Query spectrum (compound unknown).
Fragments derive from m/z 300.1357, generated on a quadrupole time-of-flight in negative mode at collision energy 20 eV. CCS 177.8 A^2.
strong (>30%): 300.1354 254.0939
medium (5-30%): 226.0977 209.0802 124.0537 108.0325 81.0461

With [M-H]- as the ion type, we get M = 300.1357 + 1.0073 = 301.1430.
Only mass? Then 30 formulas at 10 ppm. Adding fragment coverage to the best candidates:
C16H19N3O3 +1.1 ppm, 100%
C9H19N9OS -1.2 ppm, 100%
C11H20ClN7O +4.0 ppm, 100%
Tie-break: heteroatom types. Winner C16H19N3O3 (+1.1 ppm, RDBE 9); runner-up C9H19N9OS needs more element kinds.
Reading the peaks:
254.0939 C14H12N3O2-, loss of ethanol (C2H6O)
226.0977 C13H12N3O-, loss of C3H6O2
209.0802 C9H11N3O3-, loss of C7H7
108.0325 C5H4N2O-, loss of C11H14NO2
81.0461 C4H5N2-, loss of C12H13NO3
Substructure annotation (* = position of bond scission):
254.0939 *C(=O)C(Cc1ccccc1)NC(=O)c1cn[nH]c1C
226.0977 *C(Cc1ccccc1)NC(=O)c1cn[nH]c1C
209.0802 *C(NC(=O)c1cn[nH]c1C)C(=O)OCC
108.0325 *C(=O)c1cn[nH]c1C
Note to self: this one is CCOC(=O)C(Cc1ccccc1)NC(=O)c1cn[nH]c1C, C16H19N3O3.
